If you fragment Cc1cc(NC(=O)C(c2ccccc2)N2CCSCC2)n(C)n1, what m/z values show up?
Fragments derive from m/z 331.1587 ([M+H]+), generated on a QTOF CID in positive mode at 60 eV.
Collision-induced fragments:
{91.055, 19} C7H7+
{104.052, 7} C4H10NS+
{105.071, 15}
{109.011, 17}
{117.059, 7} C8H7N+
{118.066, 7} C8H8N+
{122.072, 8} C6H8N3+
{128.052, 10} C6H10NS+
{130.067, 10}
{136.022, 100}
{144.072, 8}
{156.082, 11} C11H10N+
{164.054, 84} C9H10NS+
{184.088, 12} C11H10N3+
{192.085, 32} C11H14NS+
{200.119, 15} C12H14N3+
Collision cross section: 176.6
